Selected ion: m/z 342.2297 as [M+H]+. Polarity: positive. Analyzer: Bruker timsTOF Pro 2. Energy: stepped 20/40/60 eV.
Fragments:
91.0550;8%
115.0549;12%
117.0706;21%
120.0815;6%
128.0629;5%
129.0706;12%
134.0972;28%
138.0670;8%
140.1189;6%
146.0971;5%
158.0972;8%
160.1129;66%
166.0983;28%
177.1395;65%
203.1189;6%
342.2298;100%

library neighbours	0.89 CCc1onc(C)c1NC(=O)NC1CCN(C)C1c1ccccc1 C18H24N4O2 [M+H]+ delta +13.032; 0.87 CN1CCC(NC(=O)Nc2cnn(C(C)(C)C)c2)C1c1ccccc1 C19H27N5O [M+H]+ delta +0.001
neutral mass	341.2216
formula	C19H27N5O
precursor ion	C19H28N5O+
fragments	177.1395 C11H17N2+; 166.0983 C8H12N3O+; 160.1129 C11H14N+
rdbe	9
smiles	CCn1nc(C)c(NC(=O)NC2CCN(C)C2c2ccccc2)c1C
